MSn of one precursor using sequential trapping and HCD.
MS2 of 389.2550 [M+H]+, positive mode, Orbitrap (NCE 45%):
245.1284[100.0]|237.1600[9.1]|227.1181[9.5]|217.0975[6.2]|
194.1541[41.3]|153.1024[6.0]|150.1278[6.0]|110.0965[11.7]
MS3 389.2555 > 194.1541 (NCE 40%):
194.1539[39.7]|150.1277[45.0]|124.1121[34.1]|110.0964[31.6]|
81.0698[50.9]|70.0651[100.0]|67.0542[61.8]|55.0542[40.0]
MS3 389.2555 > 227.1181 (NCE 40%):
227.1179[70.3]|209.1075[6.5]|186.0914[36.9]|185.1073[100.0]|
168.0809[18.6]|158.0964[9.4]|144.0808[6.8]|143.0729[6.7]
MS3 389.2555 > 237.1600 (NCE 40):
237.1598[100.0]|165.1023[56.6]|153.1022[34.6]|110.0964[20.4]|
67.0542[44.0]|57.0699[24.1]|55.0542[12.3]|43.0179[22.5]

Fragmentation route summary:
C21H33N4O3+ -(C7H18N2O2)-> C14H15N2O+
1. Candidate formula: C21H32N4O3
2. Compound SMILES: c1(C(=O)NCCCN2CCOCC2)ccc(NC(C)=O)cc1N1CCCCC1
3. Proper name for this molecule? 4-ACETAMIDO-N-[3-(MORPHOLIN-4-YL)PROPYL]-2-(PIPERIDIN-1-YL)BENZAMIDE
